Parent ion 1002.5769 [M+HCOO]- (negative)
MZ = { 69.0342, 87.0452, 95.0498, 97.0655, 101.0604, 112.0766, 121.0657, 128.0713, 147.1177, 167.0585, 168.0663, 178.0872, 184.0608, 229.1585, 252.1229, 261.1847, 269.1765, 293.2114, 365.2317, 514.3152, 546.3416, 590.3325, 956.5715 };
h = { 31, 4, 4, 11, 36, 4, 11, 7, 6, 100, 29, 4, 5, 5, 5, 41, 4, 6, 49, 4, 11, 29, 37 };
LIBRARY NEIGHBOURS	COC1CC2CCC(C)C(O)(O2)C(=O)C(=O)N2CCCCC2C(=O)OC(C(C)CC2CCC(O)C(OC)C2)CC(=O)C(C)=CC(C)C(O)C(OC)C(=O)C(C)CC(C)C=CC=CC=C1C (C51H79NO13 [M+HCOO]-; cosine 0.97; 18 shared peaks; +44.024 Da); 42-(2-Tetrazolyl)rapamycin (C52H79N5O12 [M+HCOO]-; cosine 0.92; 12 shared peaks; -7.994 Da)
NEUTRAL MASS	957.5814
FORMULA	C53H83NO14
FRAGMENTS	956.5715 C53H82NO14-, 121.0657 C8H9O-, 101.0604 C5H9O2-, 97.0655 C6H9O-, 95.0498 C6H7O-, 87.0452 C4H7O2-, 69.0342 C4H5O-
NEUTRAL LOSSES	CH2O2 (formic acid from the adduct) to 956.5715
CLASS	Phenylpropanoids and polyketides / Macrolide lactams
NAME	001, RAD
SMILES	COC1C(=O)C(C)CC(C)C=CC=CC=C(C)C(OC)CC2CCC(C)C(O)(O2)C(=O)C(=O)N2CCCCC2C(=O)OC(C(C)CC2CCC(OCCO)C(OC)C2)CC(=O)C(C)C=C(C)C1O
INSTRUMENT	Orbitrap ID-X
COLLISION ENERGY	merged NCE 15/20/60
